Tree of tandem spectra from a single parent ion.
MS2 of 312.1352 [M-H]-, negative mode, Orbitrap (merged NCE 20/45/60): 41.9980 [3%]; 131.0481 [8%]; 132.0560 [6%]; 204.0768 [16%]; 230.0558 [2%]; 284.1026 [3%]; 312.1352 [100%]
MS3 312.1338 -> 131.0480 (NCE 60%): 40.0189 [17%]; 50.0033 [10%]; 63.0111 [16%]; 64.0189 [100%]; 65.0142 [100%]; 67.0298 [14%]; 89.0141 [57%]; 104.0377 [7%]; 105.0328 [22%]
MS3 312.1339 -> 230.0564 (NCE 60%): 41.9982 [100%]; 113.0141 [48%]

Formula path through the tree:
C17H18N3O3- -(C10H13O3)-> C7H5N3-
C17H18N3O3- -(C6H10)-> C11H8N3O3-
What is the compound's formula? C17H19N3O3
Top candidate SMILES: c1cn2ncc(C(=O)OCC)c2cc1NC(=O)C1CC=CCC1
